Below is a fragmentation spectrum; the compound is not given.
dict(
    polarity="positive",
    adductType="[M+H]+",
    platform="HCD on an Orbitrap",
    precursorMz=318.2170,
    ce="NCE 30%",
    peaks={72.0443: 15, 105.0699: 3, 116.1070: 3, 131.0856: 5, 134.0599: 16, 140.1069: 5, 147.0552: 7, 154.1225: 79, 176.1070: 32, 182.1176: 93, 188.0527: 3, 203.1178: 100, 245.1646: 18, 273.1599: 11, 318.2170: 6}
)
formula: C18H27N3O2
groups: amide, pyridine
smiles: CC(C)c1cncc(NC(=O)C2CCC(C(=O)N(C)C)CC2)c1
